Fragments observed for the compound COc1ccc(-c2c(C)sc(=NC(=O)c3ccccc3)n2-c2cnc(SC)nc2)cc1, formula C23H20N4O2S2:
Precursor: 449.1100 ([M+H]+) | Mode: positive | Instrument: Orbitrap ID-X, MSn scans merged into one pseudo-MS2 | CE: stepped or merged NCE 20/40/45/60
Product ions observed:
50.0151 2
51.0229 74
53.0385 7
77.0384 93 C6H5+
95.0490 46 C6H7O+
105.0332 100 C7H5O+
105.0445 14
130.0051 2
449.1103 17 C23H21N4O2S2+
